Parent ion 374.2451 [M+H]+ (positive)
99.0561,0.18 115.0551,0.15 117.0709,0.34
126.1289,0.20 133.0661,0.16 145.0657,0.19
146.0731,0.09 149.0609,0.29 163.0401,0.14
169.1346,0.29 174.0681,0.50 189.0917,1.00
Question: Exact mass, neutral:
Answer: 373.2365
Question: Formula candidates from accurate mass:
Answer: C19H36NO4P (-1.0 ppm), C21H31N3O3 (+3.4 ppm), C19H33F2N3S (+4.0 ppm), C16H29F2N7O (-6.3 ppm); 28 CHNOPSFCl formulas within 10 ppm
Question: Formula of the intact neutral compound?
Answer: C21H31N3O3
Question: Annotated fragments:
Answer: 189.0917 C12H13O2+, 169.1346 C9H17N2O+, 149.0609 C9H9O2+, 126.1289 C8H16N+, 117.0709 C9H9+
Question: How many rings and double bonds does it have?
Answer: 8
Question: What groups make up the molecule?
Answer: tertiary amine, urea, benzene ring, piperidine, pyrrolidine
Question: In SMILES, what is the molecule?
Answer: CC1CCN(CCNC(=O)N2CCCC2c2cccc3c2OCCO3)CC1
Question: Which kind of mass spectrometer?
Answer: Bruker timsTOF Pro 2
Question: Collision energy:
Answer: 60 eV
Question: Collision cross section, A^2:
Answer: 193.1
